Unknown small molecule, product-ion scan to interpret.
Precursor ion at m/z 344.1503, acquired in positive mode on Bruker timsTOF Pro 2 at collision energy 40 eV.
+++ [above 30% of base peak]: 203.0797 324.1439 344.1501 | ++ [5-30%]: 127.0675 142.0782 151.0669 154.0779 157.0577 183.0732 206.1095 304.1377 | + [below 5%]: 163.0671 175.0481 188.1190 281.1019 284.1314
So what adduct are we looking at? [M+H]+
Identify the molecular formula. C15H17F4N5
Write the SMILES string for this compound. CCc1ncnc(N2CCC(c3ncc(C(F)(F)F)[nH]3)CC2)c1F
